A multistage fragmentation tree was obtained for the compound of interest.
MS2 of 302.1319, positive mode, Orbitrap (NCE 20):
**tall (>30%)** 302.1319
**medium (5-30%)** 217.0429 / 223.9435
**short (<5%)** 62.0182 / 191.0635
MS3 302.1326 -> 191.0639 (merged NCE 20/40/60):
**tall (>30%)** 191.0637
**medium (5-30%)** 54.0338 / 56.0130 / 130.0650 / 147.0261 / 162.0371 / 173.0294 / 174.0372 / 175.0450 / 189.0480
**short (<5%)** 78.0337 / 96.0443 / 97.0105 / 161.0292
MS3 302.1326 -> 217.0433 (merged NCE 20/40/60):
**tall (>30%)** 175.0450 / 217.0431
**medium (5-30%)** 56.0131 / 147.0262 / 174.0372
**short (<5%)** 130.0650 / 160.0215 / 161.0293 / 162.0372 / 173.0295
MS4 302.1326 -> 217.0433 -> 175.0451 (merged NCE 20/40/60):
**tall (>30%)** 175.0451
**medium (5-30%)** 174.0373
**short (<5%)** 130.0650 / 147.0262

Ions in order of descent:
C16H20N3OS+ -(C6H9NO)-> C10H11N2S+
C16H20N3OS+ -(C5H11N)-> C11H9N2OS+ -(CNO)-> C10H9NS+
adduct: [M+H]+
formula: C16H19N3OS
smiles: C(NC(=O)NC1CCCC1)c1cncc(-c2cccs2)c1
